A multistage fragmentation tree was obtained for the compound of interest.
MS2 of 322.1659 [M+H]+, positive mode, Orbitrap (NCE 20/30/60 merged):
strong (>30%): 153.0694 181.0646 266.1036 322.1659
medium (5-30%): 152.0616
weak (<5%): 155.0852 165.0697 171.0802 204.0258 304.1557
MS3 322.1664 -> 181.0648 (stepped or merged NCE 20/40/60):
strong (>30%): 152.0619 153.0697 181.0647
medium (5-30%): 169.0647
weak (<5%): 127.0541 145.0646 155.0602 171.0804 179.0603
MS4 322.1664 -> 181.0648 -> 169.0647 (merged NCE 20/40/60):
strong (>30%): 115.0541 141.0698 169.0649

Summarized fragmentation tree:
C18H20N5O+ -(C5H11N5)-> C13H9O+ -(C)-> C12H9O+
1. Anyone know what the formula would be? C18H19N5O
2. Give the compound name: N-(2-butyl-2H-tetraazol-5-yl)[1,1'-biphenyl]-4-carboxamide
3. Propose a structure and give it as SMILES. C(C)CCn1nnc(NC(=O)c2ccc(-c3ccccc3)cc2)n1
